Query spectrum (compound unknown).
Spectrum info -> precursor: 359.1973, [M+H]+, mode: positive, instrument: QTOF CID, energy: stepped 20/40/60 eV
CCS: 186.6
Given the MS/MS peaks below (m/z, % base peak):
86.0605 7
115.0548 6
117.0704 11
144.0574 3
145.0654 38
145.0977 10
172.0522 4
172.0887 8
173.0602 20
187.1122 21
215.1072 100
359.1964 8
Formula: C20H26N2O4
Name: N-methyl-4-{2-[6-methyl-5-(propan-2-yl)-1-benzofuran-3-yl]acetyl}morpholine-2-carboxamide
Smiles: CNC(=O)C1CN(C(=O)Cc2coc3cc(C)c(C(C)C)cc23)CCO1
